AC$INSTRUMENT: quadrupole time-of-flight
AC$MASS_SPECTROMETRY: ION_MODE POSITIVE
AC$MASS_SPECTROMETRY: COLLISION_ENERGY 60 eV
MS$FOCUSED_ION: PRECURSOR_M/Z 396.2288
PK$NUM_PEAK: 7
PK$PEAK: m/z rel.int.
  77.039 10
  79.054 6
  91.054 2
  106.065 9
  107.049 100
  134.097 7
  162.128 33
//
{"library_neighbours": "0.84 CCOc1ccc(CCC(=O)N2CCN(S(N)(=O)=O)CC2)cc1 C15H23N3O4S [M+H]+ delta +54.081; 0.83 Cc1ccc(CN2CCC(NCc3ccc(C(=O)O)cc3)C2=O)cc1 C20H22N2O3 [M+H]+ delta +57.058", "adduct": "[M+H]+", "neutral_mass": "395.2209", "candidate_formulas": "C20H30FN3O4 (-1.3 ppm), C23H29N3O3 (+1.6 ppm), C15H34ClN7OS (-4.8 ppm), C17H34FN3O4S (-9.8 ppm); 53 CHNOPSFCl formulas within 10 ppm", "formula": "C23H29N3O3", "fragments": "162.128 C11H16N+, 107.049 C7H7O+, 77.039 C6H5+", "smiles": "CCN(CC)C(=O)C(NC(=O)N(Cc1cccc(O)c1)C1CC1)c1ccccc1"}
